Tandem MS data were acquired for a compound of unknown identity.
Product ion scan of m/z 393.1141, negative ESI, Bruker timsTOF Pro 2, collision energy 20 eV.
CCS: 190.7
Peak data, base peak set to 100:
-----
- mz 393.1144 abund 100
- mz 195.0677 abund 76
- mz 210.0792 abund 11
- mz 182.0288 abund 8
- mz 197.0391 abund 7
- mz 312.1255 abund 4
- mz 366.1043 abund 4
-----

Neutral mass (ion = [M-H]-): 393.1141 + 1.0073 = 394.1214 Da.
Got 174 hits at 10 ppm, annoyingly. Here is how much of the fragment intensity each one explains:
C19H18N6O2S +0.5 ppm, 100%
C15H23FN2O7S +1.0 ppm, 100%
C14H21F2N4O5P -1.0 ppm, 100%
C18H20ClFN4O3 +1.5 ppm, 100%
C17H20FN4O4P +1.9 ppm, 100%
Fragment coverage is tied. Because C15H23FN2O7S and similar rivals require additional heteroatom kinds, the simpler C19H18N6O2S is chosen (+0.5 ppm; RDBE 14).
Explaining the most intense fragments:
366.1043 C18H16N5O2S-, loss of hydrogen cyanide (CHN)
312.1255 C19H14N5-, loss of H3NO2S
210.0792 C11H8N5-, loss of C8H9NO2S
197.0391 C8H9N2O2S-, loss of C11H8N4
195.0677 C11H7N4-, loss of C8H10N2O2S
182.0288 C8H8NO2S-, loss of C11H9N5
The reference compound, Cc1cc(S(N)(=O)=O)ccc1CNc1ccc2nnc(-c3ccccc3)n2n1, has the formula C19H18N6O2S.
